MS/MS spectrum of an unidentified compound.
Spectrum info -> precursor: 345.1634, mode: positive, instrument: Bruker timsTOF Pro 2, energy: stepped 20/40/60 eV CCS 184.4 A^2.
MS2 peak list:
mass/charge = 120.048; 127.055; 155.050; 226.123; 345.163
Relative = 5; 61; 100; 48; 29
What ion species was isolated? [M+H]+. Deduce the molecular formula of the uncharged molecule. C19H24N2O2S. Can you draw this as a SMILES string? CC(C)(CNC(=O)c1cccc2ccccc12)N1CCS(=O)CC1.
